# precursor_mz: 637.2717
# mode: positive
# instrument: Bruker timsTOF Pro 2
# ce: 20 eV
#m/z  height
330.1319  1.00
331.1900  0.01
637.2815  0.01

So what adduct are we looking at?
[2M+Na]+
Calculate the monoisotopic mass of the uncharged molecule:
307.1420
Identify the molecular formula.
C16H21NO5
Assigned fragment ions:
330.1319 C16H21NNaO5+
